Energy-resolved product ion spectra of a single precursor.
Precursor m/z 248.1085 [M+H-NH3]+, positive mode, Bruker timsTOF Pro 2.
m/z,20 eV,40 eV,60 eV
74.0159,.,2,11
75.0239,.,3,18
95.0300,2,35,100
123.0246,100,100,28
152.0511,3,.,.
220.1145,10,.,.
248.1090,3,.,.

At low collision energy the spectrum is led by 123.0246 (C7H4FO+); at high energy, 95.0300 (C6H4F+) takes over.
FRAGMENTS: 220.1145 C13H15FNO+, 123.0246 C7H4FO+, 95.0300 C6H4F+
FORMULA: C14H17FN2O2
SMILES: c1cc(C(=O)N(CC(N)=O)C2CCCC2)ccc1F
